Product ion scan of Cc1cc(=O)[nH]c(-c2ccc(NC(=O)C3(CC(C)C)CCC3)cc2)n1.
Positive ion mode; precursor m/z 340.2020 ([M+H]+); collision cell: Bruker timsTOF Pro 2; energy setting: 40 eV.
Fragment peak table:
# Large, > 30 %
312.171
# Medium, 5–30 %
340.203,270.124,229.134,203.083,202.098,84.045
# Small, ≤ 5 %
268.108
Collision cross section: 195.6
